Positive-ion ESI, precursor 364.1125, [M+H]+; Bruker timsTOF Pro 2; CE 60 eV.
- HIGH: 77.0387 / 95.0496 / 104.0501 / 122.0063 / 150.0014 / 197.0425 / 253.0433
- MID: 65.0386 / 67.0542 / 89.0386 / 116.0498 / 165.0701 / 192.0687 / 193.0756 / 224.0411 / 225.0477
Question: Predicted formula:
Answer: C20H17N3O2S
Question: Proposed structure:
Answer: C(CNC(=O)c1cn(-c2ccccc2)nc1-c1cccs1)c1ccco1
